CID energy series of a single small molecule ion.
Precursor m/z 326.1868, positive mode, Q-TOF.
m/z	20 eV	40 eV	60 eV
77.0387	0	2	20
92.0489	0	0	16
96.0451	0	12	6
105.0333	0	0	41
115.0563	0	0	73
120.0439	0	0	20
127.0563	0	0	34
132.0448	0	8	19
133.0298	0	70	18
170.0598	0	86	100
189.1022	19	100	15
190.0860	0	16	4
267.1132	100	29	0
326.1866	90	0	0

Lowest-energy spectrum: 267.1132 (C16H15N2O2+) on top. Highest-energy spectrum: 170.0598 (C11H8NO+) on top.
Adduct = [M+H]+
Fragments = 267.1132 C16H15N2O2+, 190.0860 C11H12NO2+, 189.1022 C11H13N2O+, 170.0598 C11H8NO+, 133.0298 C8H5O2+, 132.0448 C8H6NO+, 120.0439 C7H6NO+, 105.0333 C7H5O+
Formula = C19H23N3O2
Smiles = CCCNC(=O)c1cccc(C(=O)N(c2cccnc2)C(C)C)c1
